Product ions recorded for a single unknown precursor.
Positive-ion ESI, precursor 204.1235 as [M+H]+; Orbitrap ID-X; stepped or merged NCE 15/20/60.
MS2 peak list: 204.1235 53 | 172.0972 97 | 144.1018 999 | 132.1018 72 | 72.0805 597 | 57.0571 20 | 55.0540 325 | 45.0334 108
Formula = C9H17NO4
Smiles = COC(=O)C(NC(=O)C(C)O)C(C)C
